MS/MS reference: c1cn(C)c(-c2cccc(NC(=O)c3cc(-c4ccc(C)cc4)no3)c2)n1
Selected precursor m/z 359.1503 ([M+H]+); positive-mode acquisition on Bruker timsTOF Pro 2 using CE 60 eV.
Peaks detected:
abundant [> 30 %]: m/z 91.055 [C7H7+],130.066 [C9H8N+],200.082 [C11H10N3O+]
less abundant [5–30 %]: m/z 103.055,116.050 [C8H6N+],117.058 [C8H7N+],132.045,158.061 [C10H8NO+]
